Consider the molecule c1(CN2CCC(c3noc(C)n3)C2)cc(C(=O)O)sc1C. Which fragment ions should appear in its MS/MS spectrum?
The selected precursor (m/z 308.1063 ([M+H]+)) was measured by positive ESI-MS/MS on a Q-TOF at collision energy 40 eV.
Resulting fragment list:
77.0395	4
109.0111	3
111.0269	5
127.0219	9
137.0061	5
155.0169	100
CCS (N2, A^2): 173.9
